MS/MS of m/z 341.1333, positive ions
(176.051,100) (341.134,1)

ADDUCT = [M+H]+
NEUTRAL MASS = 340.1257
CANDIDATE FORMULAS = C16H21FN2O3S (+1.0 ppm), C13H26Cl2N4S (+1.5 ppm), C11H21F5N2O2S (+4.8 ppm), C17H22FO4P (+6.0 ppm); 69 CHNOPSFCl formulas within 10 ppm
FORMULA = C16H21FN2O3S
FRAGMENTS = 176.051 C10H7FNO+
SMILES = CCS(=O)(=O)CC(C)N(C)C(=O)c1cn(C)c2ccc(F)cc12
INSTRUMENT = Bruker timsTOF Pro 2
COLLISION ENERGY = 20 eV
CCS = 175.8
